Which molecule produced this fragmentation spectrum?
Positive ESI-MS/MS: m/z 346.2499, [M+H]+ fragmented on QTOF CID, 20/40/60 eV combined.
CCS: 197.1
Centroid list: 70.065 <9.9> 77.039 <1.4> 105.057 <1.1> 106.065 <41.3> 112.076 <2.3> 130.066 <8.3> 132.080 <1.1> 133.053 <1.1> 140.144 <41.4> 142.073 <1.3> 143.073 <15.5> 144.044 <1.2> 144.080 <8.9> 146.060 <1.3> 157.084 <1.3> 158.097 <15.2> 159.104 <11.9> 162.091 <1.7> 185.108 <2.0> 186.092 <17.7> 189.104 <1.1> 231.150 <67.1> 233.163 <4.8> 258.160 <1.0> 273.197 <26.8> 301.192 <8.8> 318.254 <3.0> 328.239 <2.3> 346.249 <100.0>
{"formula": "C20H31N3O2", "smiles": "CN(C)C(=O)Cc1ccc(NC2CCCN(CC(C)(C)C)C2=O)cc1", "name": "2-(4-{[1-(2,2-dimethylpropyl)-2-oxopiperidin-3-yl]amino}phenyl)-N,N-dimethylacetamide"}
